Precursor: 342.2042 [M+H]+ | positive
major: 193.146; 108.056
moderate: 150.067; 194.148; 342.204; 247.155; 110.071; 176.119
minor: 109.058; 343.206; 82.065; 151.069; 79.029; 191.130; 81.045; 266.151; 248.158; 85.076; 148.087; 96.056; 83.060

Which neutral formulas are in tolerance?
C17H23N7O (+1.5 ppm), C13H29ClFN5O2 (-7.2 ppm), C16H30F3NOS (-9.1 ppm); 32 CHNOPSFCl formulas within 10 ppm
Formula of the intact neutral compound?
C17H23N7O
Precursor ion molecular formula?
C17H24N7O+
Write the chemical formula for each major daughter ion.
193.146 C10H17N4+, 150.067 C7H8N3O+, 108.056 C5H6N3+
Resolved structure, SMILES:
O=C(CCNc1ncccn1)N1CCC(c2nnc3n2CCC3)CC1
Structure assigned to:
3-[(pyrimidin-2-yl)amino]-1-(4-{5H,6H,7H-pyrrolo[2,1-c][1,2,4]triazol-3-yl}piperidin-1-yl)propan-1-one
Instrument:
Bruker timsTOF Pro 2
Energy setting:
stepped 20/40/60 eV
CCS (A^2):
175.8
